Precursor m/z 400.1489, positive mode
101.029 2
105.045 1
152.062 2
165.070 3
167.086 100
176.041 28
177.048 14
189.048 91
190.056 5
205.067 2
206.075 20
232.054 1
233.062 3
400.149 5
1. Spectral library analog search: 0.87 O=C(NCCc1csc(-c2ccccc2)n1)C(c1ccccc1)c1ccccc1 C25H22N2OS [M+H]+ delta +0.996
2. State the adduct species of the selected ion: [M+H]+
3. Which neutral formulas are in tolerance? C14H30N3O4PS2 (+0.2 ppm), C24H21N3OS (+2.7 ppm), C20H27ClFNO2S (-4.7 ppm); 66 CHNOPSFCl formulas within 5 ppm
4. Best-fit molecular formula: C24H21N3OS
5. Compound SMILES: O=C(NCCc1csc(-c2ccncc2)n1)C(c1ccccc1)c1ccccc1
6. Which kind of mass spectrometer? Orbitrap ID-X
7. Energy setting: NCE 45
